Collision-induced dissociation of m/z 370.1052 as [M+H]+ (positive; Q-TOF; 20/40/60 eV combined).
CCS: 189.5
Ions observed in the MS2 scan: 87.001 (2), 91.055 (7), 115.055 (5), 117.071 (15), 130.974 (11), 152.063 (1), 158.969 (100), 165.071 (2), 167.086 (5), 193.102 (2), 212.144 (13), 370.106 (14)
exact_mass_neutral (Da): 369.0970
Which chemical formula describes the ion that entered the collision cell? C19H20N3OS2+
Peak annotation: 212.144 C15H18N+; 167.086 C13H11+; 158.969 C4H3N2OS2+; 130.974 C3H3N2S2+; 117.071 C9H9+; 115.055 C9H7+; 91.055 C7H7+
How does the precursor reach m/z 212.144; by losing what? C4H2N2OS2
What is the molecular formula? C19H19N3OS2
Double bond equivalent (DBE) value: 12
Q: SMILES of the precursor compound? O=C(CSc1nncs1)NCCC(c1ccccc1)c1ccccc1
